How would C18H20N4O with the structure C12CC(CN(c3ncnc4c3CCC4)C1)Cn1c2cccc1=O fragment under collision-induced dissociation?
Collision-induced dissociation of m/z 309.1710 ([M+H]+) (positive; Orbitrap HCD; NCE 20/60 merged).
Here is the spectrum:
moz: [119.060, 132.081, 150.102, 160.076, 162.102, 309.171]
i: [3, 2, 3, 27, 53, 100]
ann: ["C7H7N2+", "C9H10N+", "C8H12N3+", "C10H10NO+", "C9H12N3+", "C18H21N4O+"]
